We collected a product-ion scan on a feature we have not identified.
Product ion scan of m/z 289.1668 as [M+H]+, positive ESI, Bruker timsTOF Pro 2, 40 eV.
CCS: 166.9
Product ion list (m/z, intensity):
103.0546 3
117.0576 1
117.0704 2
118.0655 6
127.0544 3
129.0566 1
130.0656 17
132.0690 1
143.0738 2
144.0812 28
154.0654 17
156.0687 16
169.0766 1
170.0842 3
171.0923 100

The [M+H]+ assignment implies a neutral mass of 289.1668 - 1.0073 = 288.1595 Da.
Accurate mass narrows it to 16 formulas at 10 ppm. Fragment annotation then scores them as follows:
C8H20N10S +0.7 ppm, 6%
C15H20N4O2 +3.1 ppm, 99%
C8H17FN10O +8.5 ppm, 98%
C10H18F2N8 -9.5 ppm, 76%
C15H20N4O2 accounts for the largest share of fragment intensity and is selected (+3.1 ppm, RDBE 8).
How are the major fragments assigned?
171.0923 C11H11N2+, loss of C4H10N2O2
156.0687 C10H8N2+, loss of C5H13N2O2
154.0654 C11H8N+, loss of C4H13N3O2
118.0655 C8H8N+, loss of C7H13N3O2
Conclusion: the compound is Cc1ccn(-c2ccccc2CNC(=O)NCC(C)O)n1, formula C15H20N4O2.
Stereochemistry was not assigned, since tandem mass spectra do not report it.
